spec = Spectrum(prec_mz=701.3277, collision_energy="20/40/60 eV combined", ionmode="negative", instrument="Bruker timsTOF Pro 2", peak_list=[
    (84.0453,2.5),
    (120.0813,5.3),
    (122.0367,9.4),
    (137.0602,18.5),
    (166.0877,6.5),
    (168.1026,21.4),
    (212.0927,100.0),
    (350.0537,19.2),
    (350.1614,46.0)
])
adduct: [2M-H]-
neutral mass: 351.1682
formula: C18H25NO6
groups: carboxylic acid; amide; methoxy; benzene ring
smiles: COc1cc(C)ccc1OCCC(=O)N(CC(=O)O)C1CCOCC1
